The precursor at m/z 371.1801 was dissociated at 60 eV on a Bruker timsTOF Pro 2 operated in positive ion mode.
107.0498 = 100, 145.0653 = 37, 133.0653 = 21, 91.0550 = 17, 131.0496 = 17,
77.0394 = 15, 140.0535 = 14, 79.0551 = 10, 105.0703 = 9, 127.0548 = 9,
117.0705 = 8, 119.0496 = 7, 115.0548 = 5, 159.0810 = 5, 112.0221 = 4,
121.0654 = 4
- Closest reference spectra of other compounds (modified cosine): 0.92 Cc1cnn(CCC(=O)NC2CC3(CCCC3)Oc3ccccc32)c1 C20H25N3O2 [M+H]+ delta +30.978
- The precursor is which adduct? [M+H]+
- Computed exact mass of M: 370.1715
- Provide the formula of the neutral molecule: C21H26N2O2S
- What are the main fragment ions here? 145.0653 C10H9O+; 133.0653 C9H9O+; 107.0498 C7H7O+
- Which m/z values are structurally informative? 91.0550 = benzyl/tropylium, 77.0394 = phenyl
- Any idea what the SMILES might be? n1c(CCCC(=O)NC2CC3(CCCC3)Oc3ccccc32)csc1C
- Name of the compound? N-{3,4-dihydrospiro[1-benzopyran-2,1'-cyclopentan]-4-yl}-4-(2-methyl-1,3-thiazol-4-yl)butanamide
